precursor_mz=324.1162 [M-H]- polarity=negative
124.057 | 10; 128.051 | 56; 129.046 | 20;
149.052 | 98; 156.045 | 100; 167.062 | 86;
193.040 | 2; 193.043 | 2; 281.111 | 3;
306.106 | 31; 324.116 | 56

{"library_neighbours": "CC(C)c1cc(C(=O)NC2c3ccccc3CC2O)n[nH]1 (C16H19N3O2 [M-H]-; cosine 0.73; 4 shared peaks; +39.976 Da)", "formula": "C18H16FN3O2", "fragments": "306.106 C18H13FN3O-, 167.062 C8H8FN2O-, 156.045 C10H6NO-, 149.052 C8H6FN2-, 128.051 C9H6N-", "rdbe": "12", "smiles": "Cc1c(F)cc(C(N)=O)cc1NC(=O)Cc1c[nH]c2ccccc12", "instrument": "Bruker timsTOF Pro 2", "collision_energy": "20/40/60 eV combined", "ccs": "180.5"}
